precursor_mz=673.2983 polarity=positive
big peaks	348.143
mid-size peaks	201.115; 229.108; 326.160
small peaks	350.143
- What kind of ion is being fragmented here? [2M+Na]+
- Deduce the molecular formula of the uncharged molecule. C17H19N5O2
- What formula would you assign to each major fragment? 348.143 C17H19N5NaO2+; 229.108 C12H13N4O+; 201.115 C11H13N4+
- Proposed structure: Cc1nnc(N2CCCC2C(=O)NCc2ccco2)c(C#N)c1C
- Known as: 1-(4-cyano-5,6-dimethylpyridazin-3-yl)-N-[(furan-2-yl)methyl]pyrrolidine-2-carboxamide
- Instrument: Bruker timsTOF Pro 2
- Which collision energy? 20/40/60 eV combined
- CCS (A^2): 250.2
